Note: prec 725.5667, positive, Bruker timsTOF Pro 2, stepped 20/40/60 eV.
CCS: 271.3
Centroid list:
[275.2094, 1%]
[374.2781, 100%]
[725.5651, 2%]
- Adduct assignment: [2M+Na]+
- Monoisotopic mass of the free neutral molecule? 351.2886
- Empirical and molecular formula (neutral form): C20H37N3O2
- Give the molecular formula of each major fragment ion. 374.2781 C20H37N3NaO2+
- What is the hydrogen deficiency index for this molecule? 4
- Top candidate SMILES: CC(C)CNC(=O)N1CCCC(CC(=O)NC2CCCCCCC2)C1
